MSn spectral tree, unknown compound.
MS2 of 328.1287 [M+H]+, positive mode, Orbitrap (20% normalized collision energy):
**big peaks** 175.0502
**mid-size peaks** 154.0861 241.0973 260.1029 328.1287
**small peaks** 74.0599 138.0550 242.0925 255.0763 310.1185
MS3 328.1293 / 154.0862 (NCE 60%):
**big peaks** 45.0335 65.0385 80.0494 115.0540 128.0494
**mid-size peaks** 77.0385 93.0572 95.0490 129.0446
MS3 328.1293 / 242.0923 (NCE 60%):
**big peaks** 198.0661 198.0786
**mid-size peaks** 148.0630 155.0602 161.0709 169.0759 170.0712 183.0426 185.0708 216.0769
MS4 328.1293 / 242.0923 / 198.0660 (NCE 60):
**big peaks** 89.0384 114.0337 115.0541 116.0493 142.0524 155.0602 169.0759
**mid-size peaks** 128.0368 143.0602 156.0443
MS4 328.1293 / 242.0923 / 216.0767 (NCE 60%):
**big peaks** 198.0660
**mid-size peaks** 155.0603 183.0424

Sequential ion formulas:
C17H18N3O4+, minus C9H6N2O2 gives C8H12NO2+
C17H18N3O4+, minus C4H6O2 gives C13H12N3O2+, minus C2H4O gives C11H8N3O+
C17H18N3O4+, minus C4H6O2 gives C13H12N3O2+, minus C2H2 gives C11H10N3O2+
formula: C17H17N3O4
smiles: c1ccoc1C1CN(C(=O)c2ccc3[nH]c(=O)n(C)c3c2)CCO1
